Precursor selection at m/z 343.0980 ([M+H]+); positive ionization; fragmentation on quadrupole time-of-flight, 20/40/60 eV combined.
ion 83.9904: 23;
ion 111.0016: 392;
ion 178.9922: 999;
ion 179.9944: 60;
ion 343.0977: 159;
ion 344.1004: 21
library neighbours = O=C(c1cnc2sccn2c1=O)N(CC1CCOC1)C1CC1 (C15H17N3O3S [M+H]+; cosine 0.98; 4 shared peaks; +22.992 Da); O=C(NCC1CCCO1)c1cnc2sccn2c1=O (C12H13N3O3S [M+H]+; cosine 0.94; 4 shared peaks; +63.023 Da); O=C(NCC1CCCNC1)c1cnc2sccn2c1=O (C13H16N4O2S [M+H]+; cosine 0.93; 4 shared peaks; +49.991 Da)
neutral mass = 342.0899
formula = C15H14N6O2S
precursor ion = C15H15N6O2S+
fragments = 178.9922 C7H3N2O2S+
smiles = O=C(c1cnc2sccn2c1=O)N1CCN(c2cnccn2)CC1
name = 6-[4-(pyrazin-2-yl)piperazine-1-carbonyl]-5H-[1,3]thiazolo[3,2-a]pyrimidin-5-one
